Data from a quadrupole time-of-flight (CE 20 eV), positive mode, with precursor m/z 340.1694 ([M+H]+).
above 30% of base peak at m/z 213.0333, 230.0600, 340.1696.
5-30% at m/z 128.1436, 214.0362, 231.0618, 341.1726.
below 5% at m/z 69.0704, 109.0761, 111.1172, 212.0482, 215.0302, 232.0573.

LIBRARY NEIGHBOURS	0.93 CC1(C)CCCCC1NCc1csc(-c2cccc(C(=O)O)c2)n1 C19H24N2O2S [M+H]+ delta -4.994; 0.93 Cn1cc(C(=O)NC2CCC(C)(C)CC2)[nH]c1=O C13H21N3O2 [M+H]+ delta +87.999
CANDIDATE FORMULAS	C16H25N3O3S (+1.4 ppm), C11H20F3N7O2 (-2.8 ppm), C9H22FN9O2S (+5.9 ppm); 41 CHNOPSFCl formulas within 10 ppm
FORMULA	C16H25N3O3S
NAME	N-cyclooctyl-2-[(1-cyclopropyl-1H-imidazol-2-yl)sulfonyl]acetamide
SMILES	O=C(CS(=O)(=O)c1nccn1C1CC1)NC1CCCCCCC1
